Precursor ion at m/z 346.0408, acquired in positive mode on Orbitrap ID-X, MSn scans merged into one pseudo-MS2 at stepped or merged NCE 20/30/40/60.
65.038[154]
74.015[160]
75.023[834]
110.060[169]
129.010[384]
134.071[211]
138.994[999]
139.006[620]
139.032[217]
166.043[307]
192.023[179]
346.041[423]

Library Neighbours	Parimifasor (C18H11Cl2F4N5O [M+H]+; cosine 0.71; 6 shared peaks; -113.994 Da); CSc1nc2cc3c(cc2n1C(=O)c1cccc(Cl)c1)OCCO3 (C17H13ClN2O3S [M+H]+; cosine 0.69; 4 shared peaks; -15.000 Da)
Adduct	[M+H]+
Neutral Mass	345.0339
Formula	C16H12ClN3O2S
Precursor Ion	C16H13ClN3O2S+
Fragments	192.023 C8H6N3OS+, 166.043 C7H8N3S+, 138.994 C7H4ClO+, 134.071 C7H8N3+, 75.023 C6H3+, 74.015 C6H2+
Groups	ketone; thioether; benzene ring; pyridine; aryl chloride
Smiles	Cc1ccn2c(=O)nc(SCC(=O)c3ccc(Cl)cc3)nc2c1
